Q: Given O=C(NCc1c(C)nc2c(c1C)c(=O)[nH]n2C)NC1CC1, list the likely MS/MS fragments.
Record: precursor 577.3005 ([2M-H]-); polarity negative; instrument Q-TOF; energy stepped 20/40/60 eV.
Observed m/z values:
99.056;5%
188.083;15%
205.110;2%
245.141;3%
288.147;100%
